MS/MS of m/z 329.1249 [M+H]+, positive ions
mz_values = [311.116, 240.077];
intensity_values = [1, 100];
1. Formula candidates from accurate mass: C16H16N4O4 (+1.4 ppm), C17H17FN4S (+5.6 ppm), C13H20N4O4S (-8.8 ppm), C14H15F3N4O2 (+8.9 ppm); 57 CHNOPSFCl formulas within 10 ppm
2. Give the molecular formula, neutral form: C16H16N4O4
3. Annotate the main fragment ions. 240.077 C13H10N3O2+
4. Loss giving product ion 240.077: C3H7NO2
5. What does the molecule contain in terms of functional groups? carboxylic acid, amide, benzene ring, pyrimidine
6. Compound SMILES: Cc1nccc(C(=O)Nc2ccc(C(=O)NCCC(=O)O)cc2)n1
7. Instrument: Bruker timsTOF Pro 2
8. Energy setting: 20 eV
9. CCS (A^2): 184.8
